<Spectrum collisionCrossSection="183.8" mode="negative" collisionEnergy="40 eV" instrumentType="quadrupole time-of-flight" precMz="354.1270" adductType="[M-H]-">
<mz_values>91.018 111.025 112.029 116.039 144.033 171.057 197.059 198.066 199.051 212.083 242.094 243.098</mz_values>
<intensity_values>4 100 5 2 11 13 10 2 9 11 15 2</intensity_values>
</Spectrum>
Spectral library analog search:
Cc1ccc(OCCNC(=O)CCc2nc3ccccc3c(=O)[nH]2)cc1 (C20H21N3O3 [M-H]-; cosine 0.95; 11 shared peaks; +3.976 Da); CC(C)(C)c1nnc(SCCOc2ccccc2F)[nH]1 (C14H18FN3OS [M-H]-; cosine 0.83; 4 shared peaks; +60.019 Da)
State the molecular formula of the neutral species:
C19H18FN3O3
What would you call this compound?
N-[2-(2-fluorophenoxy)ethyl]-3-(4-oxo-3,4-dihydroquinazolin-2-yl)propanamide
What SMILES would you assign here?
O=C(CCc1nc2ccccc2c(=O)[nH]1)NCCOc1ccccc1F
